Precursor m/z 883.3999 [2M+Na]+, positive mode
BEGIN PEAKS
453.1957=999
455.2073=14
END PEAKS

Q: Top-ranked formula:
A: C27H27FN2O2
Q: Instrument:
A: Bruker timsTOF Pro 2
Q: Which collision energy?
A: 20/40/60 eV combined
Q: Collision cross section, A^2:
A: 293.1
